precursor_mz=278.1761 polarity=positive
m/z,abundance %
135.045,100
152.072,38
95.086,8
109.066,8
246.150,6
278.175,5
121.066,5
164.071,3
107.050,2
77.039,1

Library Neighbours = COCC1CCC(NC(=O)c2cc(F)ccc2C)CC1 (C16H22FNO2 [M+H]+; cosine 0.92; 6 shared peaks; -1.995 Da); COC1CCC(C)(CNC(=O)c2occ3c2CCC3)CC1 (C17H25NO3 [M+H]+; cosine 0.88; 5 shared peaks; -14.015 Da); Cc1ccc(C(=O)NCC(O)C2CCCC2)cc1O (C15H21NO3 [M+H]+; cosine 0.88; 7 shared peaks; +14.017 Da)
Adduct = [M+H]+
Neutral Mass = 277.1678
Candidate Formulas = C13H24FNO4 (-0.4 ppm), C9H23N7OS (+1.2 ppm), C16H23NO3 (+3.7 ppm); 10 CHNOPSFCl formulas within 10 ppm
Formula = C16H23NO3
Precursor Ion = C16H24NO3+
Fragments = 246.150 C15H20NO2+; 152.072 C8H10NO2+; 135.045 C8H7O2+; 121.066 C8H9O+; 109.066 C7H9O+; 95.086 C7H11+
Neutral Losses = CH4O (methanol) to 246.150
Diagnostic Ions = 135.045 = methylenedioxybenzyl or methoxybenzoyl
Groups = amide, methoxy, benzene ring
Smiles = COCC1(CCNC(=O)c2cccc(OC)c2)CCC1
Instrument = Bruker timsTOF Pro 2
Collision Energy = 20 eV
Ccs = 166.9
